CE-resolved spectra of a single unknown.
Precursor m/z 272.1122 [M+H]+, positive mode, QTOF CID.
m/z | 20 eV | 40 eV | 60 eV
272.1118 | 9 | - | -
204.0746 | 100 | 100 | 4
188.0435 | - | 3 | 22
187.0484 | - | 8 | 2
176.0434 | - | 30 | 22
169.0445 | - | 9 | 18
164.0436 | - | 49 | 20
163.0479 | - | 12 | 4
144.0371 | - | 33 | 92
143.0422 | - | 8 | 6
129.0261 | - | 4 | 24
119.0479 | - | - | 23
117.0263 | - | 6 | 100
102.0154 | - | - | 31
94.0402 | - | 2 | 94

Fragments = 204.0746 C8H9F3N3+; 188.0435 C7H5F3N3+; 176.0434 C6H5F3N3+; 169.0445 C7H5F2N3+; 164.0436 C5H5F3N3+; 144.0371 C5H4F2N3+; 129.0261 C5H3F2N2+; 119.0479 C6H5N3+
Formula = C11H12F3N5
Smiles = N(c1nccc(C(F)(F)F)n1)C(C)Cn1cccn1
